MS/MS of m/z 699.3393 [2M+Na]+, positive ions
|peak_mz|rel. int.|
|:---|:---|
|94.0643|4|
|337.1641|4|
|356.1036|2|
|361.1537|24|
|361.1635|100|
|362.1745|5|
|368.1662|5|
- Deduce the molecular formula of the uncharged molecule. C19H22N4O2
- Contained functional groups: amide; benzene ring; imidazole
- Deduced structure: Cn1cccc1CNC(=O)c1ccc2c(c1)[nH]c(=O)n2C1CCCC1
- Which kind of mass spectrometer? Bruker timsTOF Pro 2
- Energy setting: 20 eV
- Collision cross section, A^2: 262.2
